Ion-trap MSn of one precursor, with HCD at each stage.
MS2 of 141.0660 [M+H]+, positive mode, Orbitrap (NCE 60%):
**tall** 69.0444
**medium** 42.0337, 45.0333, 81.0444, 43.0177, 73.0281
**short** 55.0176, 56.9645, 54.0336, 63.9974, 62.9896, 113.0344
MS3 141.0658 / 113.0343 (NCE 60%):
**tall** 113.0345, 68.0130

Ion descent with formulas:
C6H9N2O2+, minus C2H4 gives C4H5N2O2+
What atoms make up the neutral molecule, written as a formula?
C6H8N2O2
Structure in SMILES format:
c1cncn1CCC(=O)O
